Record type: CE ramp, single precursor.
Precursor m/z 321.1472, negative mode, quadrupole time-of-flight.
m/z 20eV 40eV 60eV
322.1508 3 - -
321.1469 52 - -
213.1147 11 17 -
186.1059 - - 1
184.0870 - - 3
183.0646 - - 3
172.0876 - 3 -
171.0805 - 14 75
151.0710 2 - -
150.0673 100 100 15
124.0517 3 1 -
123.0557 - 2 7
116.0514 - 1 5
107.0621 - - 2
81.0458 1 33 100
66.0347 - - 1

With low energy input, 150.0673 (C7H8N3O-) is the prominent product ion; with high energy input, 81.0458 (C4H5N2-) is.
Q: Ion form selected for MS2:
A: [M-H]-
Q: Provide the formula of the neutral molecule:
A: C17H18N6O
Q: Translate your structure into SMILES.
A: Cc1cc(C(=O)N2CCn3c(Cc4ccccc4)nnc3C2)[nH]n1
Q: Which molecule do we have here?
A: 5-{3-benzyl-5H,6H,7H,8H-[1,2,4]triazolo[4,3-a]pyrazine-7-carbonyl}-3-methyl-1H-pyrazole
